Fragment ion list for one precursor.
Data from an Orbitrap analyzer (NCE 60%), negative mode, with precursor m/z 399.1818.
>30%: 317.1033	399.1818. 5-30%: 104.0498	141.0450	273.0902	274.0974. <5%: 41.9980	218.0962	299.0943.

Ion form [M-H]-; neutral M computed as 399.1818 + 1.0073 = 400.1891.
Candidate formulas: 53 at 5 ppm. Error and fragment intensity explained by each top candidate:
C16H28N6O4S -0.5 ppm, 93%
C14H22F2N10O2 -1.1 ppm, 100%
C24H24N4O2 -2.1 ppm, 100%
C15H26FN8O2P -2.4 ppm, 96%
C13H29FN6O5S -3.4 ppm, 90%
Equal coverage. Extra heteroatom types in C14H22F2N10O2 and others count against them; C24H24N4O2 stands (-2.1 ppm, RDBE 15).
With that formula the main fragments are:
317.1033 C18H13N4O2-, loss of C6H10
274.0974 C17H12N3O-, loss of C7H11NO
41.9980 CNO-, loss of C23H23N3O; cyanate
The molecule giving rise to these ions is Cc1ccc(-n2[nH]c3c(cnc4ccc(C(=O)NC5CCCCC5)cc43)c2=O)cc1 (C24H24N4O2).
